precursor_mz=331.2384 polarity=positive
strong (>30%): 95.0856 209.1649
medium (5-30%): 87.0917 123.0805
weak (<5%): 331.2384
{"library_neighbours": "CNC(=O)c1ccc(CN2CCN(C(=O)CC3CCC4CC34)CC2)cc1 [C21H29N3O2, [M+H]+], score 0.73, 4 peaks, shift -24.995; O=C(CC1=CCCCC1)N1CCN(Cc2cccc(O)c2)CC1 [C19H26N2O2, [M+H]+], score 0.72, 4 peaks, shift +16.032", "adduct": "[M+H]+", "formula": "C20H30N2O2", "precursor_ion": "C20H31N2O2+", "fragments": "209.1649 C12H21N2O+, 123.0805 C8H11O+, 95.0856 C7H11+, 87.0917 C4H11N2+", "smiles": "O=C(C1CC2CCC1C2)N1CCN(C(=O)C2CC3CCC2C3)CC1", "instrument": "Orbitrap ID-X", "collision_energy": "NCE 30%"}
